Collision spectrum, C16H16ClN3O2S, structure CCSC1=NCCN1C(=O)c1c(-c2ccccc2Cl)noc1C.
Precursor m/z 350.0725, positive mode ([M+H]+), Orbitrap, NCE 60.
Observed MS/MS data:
43.018: 119 | 103.032: 43 C3H7N2S+ | 123.000: 22 | 131.064: 92 C5H11N2S+ | 139.006: 20 |
150.010: 331 C8H5ClN+ | 177.022: 22 C9H6ClN2+ | 178.005: 999 C9H5ClNO+
